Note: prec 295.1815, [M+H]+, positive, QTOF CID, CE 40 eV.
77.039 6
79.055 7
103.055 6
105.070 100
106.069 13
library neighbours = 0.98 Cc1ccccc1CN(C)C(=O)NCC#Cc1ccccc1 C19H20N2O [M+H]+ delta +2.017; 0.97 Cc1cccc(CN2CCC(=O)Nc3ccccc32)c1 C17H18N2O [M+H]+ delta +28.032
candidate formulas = C16H23FN2O2 (-0.5 ppm), C17H27O2P (-2.2 ppm), C9H23FN8S (-2.8 ppm), C19H22N2O (+3.4 ppm), C13H24F2N2O3 (-4.3 ppm); 14 CHNOPSFCl formulas within 10 ppm
formula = C19H22N2O
fragments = 105.070 C8H9+, 103.055 C8H7+, 79.055 C6H7+, 77.039 C6H5+
smiles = Cc1ccccc1CN(C(=O)c1[nH]ccc1C1CC1)C1CC1
